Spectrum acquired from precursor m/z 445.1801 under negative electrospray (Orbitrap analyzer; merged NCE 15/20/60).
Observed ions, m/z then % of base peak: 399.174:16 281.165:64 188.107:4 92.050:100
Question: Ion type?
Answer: [M+HCOO]-
Question: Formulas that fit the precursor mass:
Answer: C22H28N2O3S (-0.4 ppm), C19H32ClF3OS (+1.1 ppm), C17H35Cl2N2O2P (+1.4 ppm); 53 CHNOPSFCl formulas within 5 ppm
Question: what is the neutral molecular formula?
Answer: C22H28N2O3S
Question: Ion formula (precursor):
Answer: C23H29N2O5S-
Question: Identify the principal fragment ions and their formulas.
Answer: 399.174 C22H27N2O3S-, 281.165 C18H21N2O-, 92.050 C6H6N-
Question: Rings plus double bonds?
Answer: 10
Question: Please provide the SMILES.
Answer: CC(C)(C)c1ccc(CN(C(=O)Nc2ccccc2)C2CCS(=O)(=O)C2)cc1
